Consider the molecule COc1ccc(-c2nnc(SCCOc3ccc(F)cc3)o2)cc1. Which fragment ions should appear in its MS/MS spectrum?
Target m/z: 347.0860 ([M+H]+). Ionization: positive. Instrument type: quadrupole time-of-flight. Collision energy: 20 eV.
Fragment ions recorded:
(91.054 2) [C7H7+]; (111.061 5) [C7H8F+]; (119.050 3) [C8H7O+]; (133.053 8); (134.060 8); (135.045 9); (139.056 39) [C8H8FO+]; (142.997 7); (166.033 3); (171.028 3) [C8H8FOS+]; (175.051 43); (207.023 6); (209.038 10) [C9H9N2O2S+]; (235.054 9) [C11H11N2O2S+]; (347.086 100) [C17H16FN2O3S+]
CCS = 182.8
